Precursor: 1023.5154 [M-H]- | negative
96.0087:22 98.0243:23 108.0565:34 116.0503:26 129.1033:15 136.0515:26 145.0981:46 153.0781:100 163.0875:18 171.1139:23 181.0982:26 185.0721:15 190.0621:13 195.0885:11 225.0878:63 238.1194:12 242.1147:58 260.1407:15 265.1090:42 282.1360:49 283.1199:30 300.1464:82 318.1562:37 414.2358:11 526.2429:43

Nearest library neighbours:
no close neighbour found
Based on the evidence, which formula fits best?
C50H68N14O10
Top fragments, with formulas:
171.1139 C8H15N2O2-; 116.0503 C8H6N-
Structure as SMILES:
CCCCC(NC(C)=O)C(=O)NC1CC(=O)NCCCCC(C(=O)O)NC(=O)C(Cc2c[nH]c3ccccc23)NC(=O)C(CCCN=C(N)N)NC(=O)C(Cc2ccccc2)NC(=O)C(Cc2cnc[nH]2)NC1=O
Compound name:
Bremelanotide
MS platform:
Orbitrap ID-X
CE:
NCE 45
